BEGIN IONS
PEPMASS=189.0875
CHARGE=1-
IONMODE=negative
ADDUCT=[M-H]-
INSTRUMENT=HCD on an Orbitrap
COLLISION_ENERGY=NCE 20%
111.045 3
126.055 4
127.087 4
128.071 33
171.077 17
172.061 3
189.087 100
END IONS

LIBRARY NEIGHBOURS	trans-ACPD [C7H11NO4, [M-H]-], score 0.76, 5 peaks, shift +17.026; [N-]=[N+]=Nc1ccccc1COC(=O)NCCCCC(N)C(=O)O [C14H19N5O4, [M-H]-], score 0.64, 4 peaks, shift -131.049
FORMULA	C7H14N2O4
FRAGMENTS	171.077 C7H11N2O3-, 128.071 C6H10NO2-, 127.087 C6H11N2O-, 126.055 C6H8NO2-, 111.045 C6H7O2-
CLASS	Carboxylic acids and derivatives
GROUPS	carboxylic acid; primary amine
SMILES	NC(CCCC(N)C(=O)O)C(=O)O
NAME	2,6-Diaminopimelic acid
MAIN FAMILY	Streptomycetaceae
